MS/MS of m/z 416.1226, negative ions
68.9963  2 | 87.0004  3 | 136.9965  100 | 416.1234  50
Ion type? [M-H]-
So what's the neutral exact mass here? 417.1300
Possible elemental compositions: C21H18F3N3O3 (-0.4 ppm), C13H17F2N9O5 (-5.3 ppm), C14H29FN3O4PS2 (-5.4 ppm), C20H24N3O3PS (+5.5 ppm), C15H26Cl2F5NO2 (+9.1 ppm); 178 CHNOPSFCl formulas within 10 ppm
From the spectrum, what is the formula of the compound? C21H18F3N3O3
Identify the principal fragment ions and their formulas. 136.9965 C3F3N2O-
What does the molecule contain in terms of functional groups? amide, methoxy, benzene ring, trifluoromethyl
Report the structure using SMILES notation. c1ccc(-c2noc(C(F)(F)F)n2)cc1C(=O)NCC1(c2ccccc2OC)CC1
MS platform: Bruker timsTOF Pro 2
Collision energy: 20/40/60 eV combined
CCS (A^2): 201.3
